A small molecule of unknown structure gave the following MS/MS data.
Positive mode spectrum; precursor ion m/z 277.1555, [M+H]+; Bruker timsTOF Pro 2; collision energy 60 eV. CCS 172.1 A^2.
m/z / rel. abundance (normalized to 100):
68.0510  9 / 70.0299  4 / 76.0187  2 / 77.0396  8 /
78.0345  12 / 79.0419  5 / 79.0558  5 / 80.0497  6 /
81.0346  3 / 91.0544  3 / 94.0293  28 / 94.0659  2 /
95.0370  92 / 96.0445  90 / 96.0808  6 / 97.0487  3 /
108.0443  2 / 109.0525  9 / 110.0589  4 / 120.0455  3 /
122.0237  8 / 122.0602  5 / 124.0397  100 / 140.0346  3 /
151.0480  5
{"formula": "C15H20N2O3", "smiles": "O=C(c1cncc(O)c1)N1CCOCC(C2CCC2)C1"}
